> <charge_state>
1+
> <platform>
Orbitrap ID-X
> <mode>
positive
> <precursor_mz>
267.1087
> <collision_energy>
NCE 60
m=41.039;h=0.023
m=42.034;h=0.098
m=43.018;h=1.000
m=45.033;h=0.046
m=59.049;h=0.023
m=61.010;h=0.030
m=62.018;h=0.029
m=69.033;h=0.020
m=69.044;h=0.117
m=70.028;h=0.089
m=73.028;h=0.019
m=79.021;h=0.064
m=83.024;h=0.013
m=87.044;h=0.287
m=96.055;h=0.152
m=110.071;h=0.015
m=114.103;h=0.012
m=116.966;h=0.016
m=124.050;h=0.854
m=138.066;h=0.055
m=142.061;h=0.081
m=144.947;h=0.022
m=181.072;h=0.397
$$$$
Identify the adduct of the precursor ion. [M+H]+. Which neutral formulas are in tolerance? C11H14N4O4 (-0.3 ppm), C11H22O3S2 (+1.5 ppm), C11H20ClFN2S (-2.1 ppm), C10H18O8 (+4.7 ppm); 9 CHNOPSFCl formulas within 5 ppm. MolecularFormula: C11H14N4O4. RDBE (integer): 7. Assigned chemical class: Organoheterocyclic compounds > Imidazopyrimidines > Purines and purine derivatives. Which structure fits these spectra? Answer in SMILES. Cn1c(=O)c2c(ncn2CC2OCCO2)n(C)c1=O. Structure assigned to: Doxofylline.
